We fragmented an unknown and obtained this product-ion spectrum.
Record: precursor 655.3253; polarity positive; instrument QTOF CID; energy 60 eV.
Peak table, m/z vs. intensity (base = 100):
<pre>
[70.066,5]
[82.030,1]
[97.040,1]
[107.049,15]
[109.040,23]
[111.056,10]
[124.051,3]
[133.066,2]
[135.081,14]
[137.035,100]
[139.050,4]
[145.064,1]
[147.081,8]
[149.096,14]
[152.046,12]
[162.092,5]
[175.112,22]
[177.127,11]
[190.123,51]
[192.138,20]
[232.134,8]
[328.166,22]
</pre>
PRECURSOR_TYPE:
[2M+H]+
How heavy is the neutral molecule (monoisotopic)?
327.1583
Precursor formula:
C36H43N6O6+
Product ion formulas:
328.166 C18H22N3O3+; 192.138 C12H18NO+; 190.123 C12H16NO+; 175.112 C12H15O+; 137.035 C6H5N2O2+; 135.081 C9H11O+; 109.040 C5H5N2O+; 107.049 C7H7O+
Which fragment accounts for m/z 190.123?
C12H16NO+
What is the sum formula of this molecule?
C18H21N3O3
What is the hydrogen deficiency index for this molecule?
10
Which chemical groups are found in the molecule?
amide, benzene ring, pyrrolidine, pyrimidine
Structure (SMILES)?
CCOc1ccc(C2CCCN2C(=O)Cn2cccnc2=O)cc1
